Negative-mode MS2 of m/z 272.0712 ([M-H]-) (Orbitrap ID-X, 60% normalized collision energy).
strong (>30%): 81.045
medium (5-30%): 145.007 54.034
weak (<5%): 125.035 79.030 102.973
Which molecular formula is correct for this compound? C10H15N3O4S. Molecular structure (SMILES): Cn1cc(S(=O)(=O)N(CC(=O)O)CC2CC2)cn1.
